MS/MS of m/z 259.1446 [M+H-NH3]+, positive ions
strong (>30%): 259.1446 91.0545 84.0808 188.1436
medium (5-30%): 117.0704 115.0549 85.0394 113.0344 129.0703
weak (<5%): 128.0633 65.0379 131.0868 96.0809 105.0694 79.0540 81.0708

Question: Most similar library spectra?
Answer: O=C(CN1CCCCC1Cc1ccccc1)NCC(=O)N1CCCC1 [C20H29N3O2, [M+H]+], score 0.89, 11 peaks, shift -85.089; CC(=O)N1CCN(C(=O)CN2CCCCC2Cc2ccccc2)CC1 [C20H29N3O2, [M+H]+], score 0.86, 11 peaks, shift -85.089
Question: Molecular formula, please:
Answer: C15H21N3O2
Question: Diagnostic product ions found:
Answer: 91.0545 = benzyl/tropylium
Question: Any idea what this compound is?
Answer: {2-[2-(2-phenylethyl)pyrrolidin-1-yl]acetyl}urea
Question: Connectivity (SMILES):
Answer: NC(=O)NC(=O)CN1CCCC1CCc1ccccc1
Question: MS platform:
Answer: Bruker timsTOF Pro 2
Question: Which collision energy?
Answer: stepped 20/40/60 eV
Question: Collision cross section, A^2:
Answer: 153.9
